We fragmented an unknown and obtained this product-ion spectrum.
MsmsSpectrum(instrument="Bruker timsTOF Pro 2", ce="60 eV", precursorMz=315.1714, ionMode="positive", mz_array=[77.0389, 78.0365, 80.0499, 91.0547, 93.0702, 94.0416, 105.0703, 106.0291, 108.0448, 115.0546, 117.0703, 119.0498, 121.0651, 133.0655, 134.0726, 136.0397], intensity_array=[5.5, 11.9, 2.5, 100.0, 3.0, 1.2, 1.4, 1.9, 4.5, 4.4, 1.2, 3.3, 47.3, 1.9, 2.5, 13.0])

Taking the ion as [M+H]+, the neutral mass is 315.1714 - 1.0073 = 314.1641 Da.
For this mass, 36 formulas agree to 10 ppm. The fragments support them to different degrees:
C15H23FN2O4 -0.2 ppm, 92%
C18H22N2O3 +3.4 ppm, 94%
C12H23N6O2P +6.7 ppm, 94%
C11H19FN8O2 +8.4 ppm, 94%
Parsimony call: C18H22N2O3 (+3.4 ppm, RDBE 9) beats C12H23N6O2P, which covers the fragments equally but needs more heteroatom kinds.
Product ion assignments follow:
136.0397 C7H6NO2+, loss of C11H17NO
121.0651 C8H9O+, loss of C10H14N2O2
119.0498 C8H7O+, loss of C10H16N2O2
115.0546 C9H7+, loss of C9H16N2O3
108.0448 C6H6NO+, loss of C12H17NO2
91.0547 C7H7+, loss of C11H16N2O3; benzyl/tropylium
77.0389 C6H5+, loss of C12H18N2O3; phenyl
Product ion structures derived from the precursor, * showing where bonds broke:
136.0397 *C(=O)c1cccnc1OC
121.0651 *Cc1ccccc1OC
119.0498 *Cc1ccccc1OC
115.0546 *c1ccccc1CC(*)C
Record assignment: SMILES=COc1ccccc1CC(C)N(C)C(=O)c1cccnc1OC; formula=C18H22N2O3
